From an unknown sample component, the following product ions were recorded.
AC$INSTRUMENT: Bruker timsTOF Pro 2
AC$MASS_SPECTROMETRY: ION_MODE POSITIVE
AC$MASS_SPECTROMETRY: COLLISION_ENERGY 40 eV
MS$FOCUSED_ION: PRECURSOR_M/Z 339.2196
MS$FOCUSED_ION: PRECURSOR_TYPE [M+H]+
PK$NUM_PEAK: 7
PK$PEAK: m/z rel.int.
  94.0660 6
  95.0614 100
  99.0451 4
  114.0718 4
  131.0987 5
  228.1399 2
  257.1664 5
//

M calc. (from [M+H]+): 339.2196 - 1.0073 = 338.2123 Da
Exam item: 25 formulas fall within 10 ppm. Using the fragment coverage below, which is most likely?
C10H27FN10S -0.5 ppm, 97%
C17H27FN4O2 +1.5 ppm, 100%
C15H32FN2O3P -3.4 ppm, 98%
Tie-break: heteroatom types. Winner C17H27FN4O2 (+1.5 ppm, RDBE 6); runner-up C15H32FN2O3P needs more element kinds.
Interpreting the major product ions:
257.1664 C13H22FN2O2+, loss of C4H6N2
131.0987 C6H12FN2+, loss of C11H16N2O2
114.0718 C6H9FN+, loss of C11H19N3O2
99.0451 C5H7O2+, loss of C12H21FN4
Everything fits c1(CN2CC(F)CC2CNC(=O)C2CC(OCC)C2)nccn1C, a C17H27FN4O2 molecule.
